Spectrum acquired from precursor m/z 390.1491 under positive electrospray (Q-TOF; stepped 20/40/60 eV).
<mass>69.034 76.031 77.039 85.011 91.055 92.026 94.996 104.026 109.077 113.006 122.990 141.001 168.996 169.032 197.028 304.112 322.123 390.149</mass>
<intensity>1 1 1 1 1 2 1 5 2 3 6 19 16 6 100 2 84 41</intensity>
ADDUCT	[M+H]+
NEUTRAL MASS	389.1409
FORMULA	C19H23N3O4S
RDBE	10
SMILES	CCS(=O)(=O)c1cccc(C(=O)N2CCCC(c3noc(C4CC4)n3)C2)c1
